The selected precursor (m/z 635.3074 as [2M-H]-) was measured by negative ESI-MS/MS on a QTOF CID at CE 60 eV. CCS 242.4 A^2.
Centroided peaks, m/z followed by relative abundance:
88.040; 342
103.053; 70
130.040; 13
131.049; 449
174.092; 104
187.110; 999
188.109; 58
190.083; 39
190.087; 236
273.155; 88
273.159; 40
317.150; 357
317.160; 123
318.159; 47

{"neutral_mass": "318.1580", "formula": "C17H22N2O4", "fragments": "317.150 C17H21N2O4-; 187.110 C8H15N2O3-; 131.049 C9H7O-", "smiles": "CN(CC(=O)O)CC1CN(C(=O)C2Cc3ccccc32)CCO1", "name": "2-{[(4-{bicyclo[4.2.0]octa-1,3,5-triene-7-carbonyl}morpholin-2-yl)methyl](methyl)amino}acetic acid"}
